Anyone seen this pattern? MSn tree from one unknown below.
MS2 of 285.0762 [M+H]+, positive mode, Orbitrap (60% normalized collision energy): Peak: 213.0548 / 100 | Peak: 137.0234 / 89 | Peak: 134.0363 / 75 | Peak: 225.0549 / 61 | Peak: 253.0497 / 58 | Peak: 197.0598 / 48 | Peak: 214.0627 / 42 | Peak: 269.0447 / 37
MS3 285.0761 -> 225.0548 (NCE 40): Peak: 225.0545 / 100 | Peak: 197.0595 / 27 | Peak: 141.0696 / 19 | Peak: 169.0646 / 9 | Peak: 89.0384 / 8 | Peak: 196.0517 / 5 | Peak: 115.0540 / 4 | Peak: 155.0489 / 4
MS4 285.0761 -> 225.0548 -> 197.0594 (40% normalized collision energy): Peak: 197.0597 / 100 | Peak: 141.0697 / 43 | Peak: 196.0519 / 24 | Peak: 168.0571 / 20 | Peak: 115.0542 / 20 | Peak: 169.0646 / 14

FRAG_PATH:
C16H13O5+ -(C2H4O2)-> C14H9O3+ -(CO)-> C13H9O2+
formula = C16H12O5
np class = Shikimates and Phenylpropanoids; Isoflavonoids; Isoflavones
smiles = c1c(O)ccc2c(=O)c(-c3ccc(O)c(OC)c3)coc12
name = 3'-Methoxydaidzein
reported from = Dalbergia odorifera, Tephrosia purpurea, Tephrosia pumila, among others
